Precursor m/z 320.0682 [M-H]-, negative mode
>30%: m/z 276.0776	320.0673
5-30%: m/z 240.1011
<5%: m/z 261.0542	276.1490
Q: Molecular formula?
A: C16H16ClNO4
Q: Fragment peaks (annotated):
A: 276.0776 C15H15ClNO2-, 240.1011 C15H14NO2-
Q: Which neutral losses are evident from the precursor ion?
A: CO2 (carbon dioxide) to 276.0776
Q: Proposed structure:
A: CCOC(=O)c1cc(-c2cc(Cl)ccc2C(=O)O)n(C)c1C
Q: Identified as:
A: 4-Chloro-2-(4-(ethoxycarbonyl)-1,5-dimethyl-1H-pyrrol-2-yl)benzoic acid
Q: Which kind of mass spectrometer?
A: Orbitrap ID-X
Q: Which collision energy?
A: NCE 15%
